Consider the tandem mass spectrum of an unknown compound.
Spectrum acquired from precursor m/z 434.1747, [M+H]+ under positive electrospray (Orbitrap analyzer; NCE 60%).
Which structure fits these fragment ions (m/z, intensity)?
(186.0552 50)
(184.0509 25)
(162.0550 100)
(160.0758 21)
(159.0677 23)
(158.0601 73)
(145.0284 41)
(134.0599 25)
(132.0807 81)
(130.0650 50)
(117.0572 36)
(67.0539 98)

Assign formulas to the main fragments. 186.0552 C11H8NO2+, 160.0758 C10H10NO+, 159.0677 C10H9NO+, 158.0601 C10H8NO+, 67.0539 C5H7+
What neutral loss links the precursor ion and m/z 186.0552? C10H20N2O3S
What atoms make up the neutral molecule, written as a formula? C21H27N3O5S
Tentative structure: COc1ccc(-c2c(C)noc2NC(C)=O)cc1S(=O)(=O)NCCC1=CCCCC1
Which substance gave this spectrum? N-[4-(3-{[2-(CYCLOHEX-1-EN-1-YL)ETHYL]SULFAMOYL}-4-METHOXYPHENYL)-3-METHYL-1,2-OXAZOL-5-YL]ACETAMIDE
